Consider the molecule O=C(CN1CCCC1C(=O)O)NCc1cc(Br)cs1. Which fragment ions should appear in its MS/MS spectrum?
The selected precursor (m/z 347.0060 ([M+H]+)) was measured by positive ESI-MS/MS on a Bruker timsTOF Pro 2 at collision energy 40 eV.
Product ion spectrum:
**up to 5%** 84.081 [C5H10N+], 70.066 [C4H8N+]
**5 to 30%** 82.066 [C5H8N+], 301.001 [C11H14BrN2OS+]
**over 30%** 174.922 [C5H4BrS+], 128.071 [C6H10NO2+], 100.076 [C5H10NO+]
CCS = 174.9
